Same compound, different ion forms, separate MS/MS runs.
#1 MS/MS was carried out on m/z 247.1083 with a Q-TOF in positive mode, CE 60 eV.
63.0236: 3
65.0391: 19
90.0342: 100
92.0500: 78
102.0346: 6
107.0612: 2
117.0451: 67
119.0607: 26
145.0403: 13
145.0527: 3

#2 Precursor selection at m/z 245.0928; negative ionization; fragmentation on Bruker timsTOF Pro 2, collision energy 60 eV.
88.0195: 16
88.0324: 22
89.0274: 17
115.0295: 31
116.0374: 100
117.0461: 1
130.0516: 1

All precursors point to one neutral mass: 246.1010 from 247.1083 as [M+H]+; 246.1001 from 245.0928 as [M-H]-.
{"formula": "C13H14N2O3", "fragments": "from the [M-H]- precursor, 115.0295 C7H3N2-", "smiles": "O=C(OCC1CCCO1)c1cccc2[nH]ncc12"}
